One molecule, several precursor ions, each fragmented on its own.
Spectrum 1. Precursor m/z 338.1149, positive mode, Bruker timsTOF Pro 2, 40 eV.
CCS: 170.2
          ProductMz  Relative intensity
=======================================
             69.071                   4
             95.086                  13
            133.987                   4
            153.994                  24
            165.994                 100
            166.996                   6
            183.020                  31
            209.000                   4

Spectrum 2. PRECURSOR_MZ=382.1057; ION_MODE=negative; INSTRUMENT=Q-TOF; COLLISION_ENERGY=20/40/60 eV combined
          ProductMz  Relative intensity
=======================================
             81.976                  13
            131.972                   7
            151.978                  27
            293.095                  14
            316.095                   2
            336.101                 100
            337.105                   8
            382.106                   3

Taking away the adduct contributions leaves 337.1076 from 338.1149 as [M+H]+; 337.1075 from 382.1057 as [M+HCOO]-.
Q: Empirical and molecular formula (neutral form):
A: C13H18F3N3O2S
Q: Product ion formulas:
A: from the [M+HCOO]- precursor, 336.101 C13H17F3N3O2S-, 151.978 C4HF3NS-, 131.972 C4F2NS-, 81.976 C3NS-
Q: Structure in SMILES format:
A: CC1(C)CC(NC(=O)NCc2nc(C(F)(F)F)cs2)CCO1
